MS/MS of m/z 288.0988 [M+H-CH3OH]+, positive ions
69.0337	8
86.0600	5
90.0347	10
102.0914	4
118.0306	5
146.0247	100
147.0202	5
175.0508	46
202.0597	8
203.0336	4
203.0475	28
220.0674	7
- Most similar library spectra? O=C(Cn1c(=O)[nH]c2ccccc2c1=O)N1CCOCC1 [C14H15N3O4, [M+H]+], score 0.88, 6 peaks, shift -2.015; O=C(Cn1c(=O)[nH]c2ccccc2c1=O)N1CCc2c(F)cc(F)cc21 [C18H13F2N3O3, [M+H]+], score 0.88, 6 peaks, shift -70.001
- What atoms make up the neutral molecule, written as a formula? C15H17N3O5
- Product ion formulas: 203.0475 C10H7N2O3+; 175.0508 C9H7N2O2+; 146.0247 C8H4NO2+; 102.0914 C5H12NO+; 86.0600 C4H8NO+; 69.0337 C4H5O+
- Structure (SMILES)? COC(=O)CC(C)NC(=O)Cn1c(=O)[nH]c2ccccc2c1=O
- Identify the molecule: methyl 3-[2-(2,4-dioxo-1,2,3,4-tetrahydroquinazolin-3-yl)acetamido]butanoate
- MS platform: Bruker timsTOF Pro 2
- Collision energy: stepped 20/40/60 eV
- Collision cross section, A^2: 162.6
